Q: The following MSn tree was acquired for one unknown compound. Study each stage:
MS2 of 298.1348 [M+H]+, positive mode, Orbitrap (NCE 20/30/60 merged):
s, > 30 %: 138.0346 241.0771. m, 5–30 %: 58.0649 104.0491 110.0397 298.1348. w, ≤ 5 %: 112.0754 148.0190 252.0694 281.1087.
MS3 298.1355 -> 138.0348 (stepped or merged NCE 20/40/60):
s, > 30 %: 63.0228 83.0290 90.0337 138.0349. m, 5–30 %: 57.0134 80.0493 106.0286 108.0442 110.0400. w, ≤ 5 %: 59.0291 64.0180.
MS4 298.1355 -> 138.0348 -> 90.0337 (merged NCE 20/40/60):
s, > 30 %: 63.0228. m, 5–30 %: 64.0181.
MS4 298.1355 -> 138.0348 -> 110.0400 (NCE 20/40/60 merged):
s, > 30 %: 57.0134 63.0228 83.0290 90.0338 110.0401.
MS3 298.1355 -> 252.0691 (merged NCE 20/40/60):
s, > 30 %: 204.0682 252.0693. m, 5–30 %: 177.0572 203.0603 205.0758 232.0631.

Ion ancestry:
C17H17FN3O+ -(C2H8N)-> C15H9FN2O+
{"formula": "C17H16FN3O", "smiles": "CCC(N)c1nc2cccc(F)c2c(=O)n1-c1ccccc1"}
